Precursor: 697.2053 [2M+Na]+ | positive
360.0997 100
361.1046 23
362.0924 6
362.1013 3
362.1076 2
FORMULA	C15H19N3O4S
PRECURSOR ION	C30H38N6NaO8S2+
INSTRUMENT	Bruker timsTOF Pro 2
COLLISION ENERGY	20/40/60 eV combined
CCS	250.8
